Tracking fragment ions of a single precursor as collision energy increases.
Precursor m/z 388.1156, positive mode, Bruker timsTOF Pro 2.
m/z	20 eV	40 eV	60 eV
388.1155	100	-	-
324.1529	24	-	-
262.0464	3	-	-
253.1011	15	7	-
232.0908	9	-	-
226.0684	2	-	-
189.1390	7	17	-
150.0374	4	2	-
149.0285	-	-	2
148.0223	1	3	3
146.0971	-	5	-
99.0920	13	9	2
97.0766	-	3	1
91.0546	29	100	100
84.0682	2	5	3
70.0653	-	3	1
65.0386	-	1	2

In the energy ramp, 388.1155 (C19H22N3O2S2+) starts as the base peak and 91.0546 (C7H7+) ends as it.
Identify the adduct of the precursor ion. [M+H]+. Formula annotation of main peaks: 253.1011 C12H17N2O2S+, 99.0920 C5H11N2+, 91.0546 C7H7+. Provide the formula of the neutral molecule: C19H21N3O2S2. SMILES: O=S(=O)(Cc1ccccc1)N1CCN(Cc2nc3ccccc3s2)CC1. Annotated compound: 2-[(4-phenylmethanesulfonylpiperazin-1-yl)methyl]-1,3-benzothiazole.
